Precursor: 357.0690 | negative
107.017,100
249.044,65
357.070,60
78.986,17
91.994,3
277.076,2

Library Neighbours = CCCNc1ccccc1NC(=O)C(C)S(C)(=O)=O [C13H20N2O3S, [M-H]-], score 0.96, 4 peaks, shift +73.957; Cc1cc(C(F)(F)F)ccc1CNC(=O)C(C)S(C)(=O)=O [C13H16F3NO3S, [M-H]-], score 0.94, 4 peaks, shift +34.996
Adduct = [M-H]-
Formula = C15H19ClN2O4S
Groups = amide, lactam, sulfone, benzene ring, aryl chloride
Smiles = CC(C(=O)NC1CCCN(c2ccccc2Cl)C1=O)S(C)(=O)=O
Instrument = Bruker timsTOF Pro 2
Collision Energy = 20 eV
Ccs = 180.3
